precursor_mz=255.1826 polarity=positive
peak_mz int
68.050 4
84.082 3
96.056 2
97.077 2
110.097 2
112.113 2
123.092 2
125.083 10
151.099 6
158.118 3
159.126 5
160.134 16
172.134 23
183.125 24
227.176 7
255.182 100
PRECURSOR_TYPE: [M+H]+. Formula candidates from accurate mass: C9H23FN4O3 (-0.4 ppm), C12H22N4O2 (+4.1 ppm), C7H23ClN8 (+7.5 ppm). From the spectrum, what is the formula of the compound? C12H22N4O2. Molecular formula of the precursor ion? C12H23N4O2+. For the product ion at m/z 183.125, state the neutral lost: C4H8O. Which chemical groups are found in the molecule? methoxy; tertiary amine; morpholine. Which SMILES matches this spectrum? COCC1CN(Cc2cn(C)nn2)CC(C)(C)O1. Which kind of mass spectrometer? Bruker timsTOF Pro 2. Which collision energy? 20 eV.
